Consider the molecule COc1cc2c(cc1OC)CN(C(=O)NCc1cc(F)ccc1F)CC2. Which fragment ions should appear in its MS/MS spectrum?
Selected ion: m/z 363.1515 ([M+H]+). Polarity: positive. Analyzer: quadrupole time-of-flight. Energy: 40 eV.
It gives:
x = { 105.0703, 121.0651, 127.0358, 131.0734, 133.0652, 134.0728, 135.0804, 137.0603, 146.0731, 147.0688, 150.0680, 162.0919, 163.0992, 165.0917, 177.0905, 179.0951, 189.0788, 194.1179, 205.0737, 220.0978 };
i = { 5, 3, 6, 4, 4, 4, 4, 4, 4, 12, 22, 11, 8, 100, 9, 8, 3, 11, 4, 3 };
assignment = ["C8H9+", "C8H9O+", "C7H5F2+", "C9H9N+", "C9H9O+", "C9H10O+", "C9H11O+", "", "C10H10O+", "", "C9H10O2+", "C10H12NO+", "C10H13NO+", "", "C11H13O2+", "", "C11H11NO2+", "C11H16NO2+", "", "C12H14NO3+"]
